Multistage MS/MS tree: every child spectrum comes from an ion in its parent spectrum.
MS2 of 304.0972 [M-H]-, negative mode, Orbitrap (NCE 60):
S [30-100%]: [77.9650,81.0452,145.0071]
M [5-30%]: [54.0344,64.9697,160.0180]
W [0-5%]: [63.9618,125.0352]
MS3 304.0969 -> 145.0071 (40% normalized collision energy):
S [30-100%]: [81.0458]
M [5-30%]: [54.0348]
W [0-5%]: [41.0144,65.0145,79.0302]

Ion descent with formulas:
C11H18N3O5S- -(C7H13NO3)-> C4H5N2O2S-
Formula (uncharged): C11H19N3O5S
Putative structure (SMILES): CC(C)C(C)(O)CNS(=O)(=O)c1cnn(CC(=O)O)c1
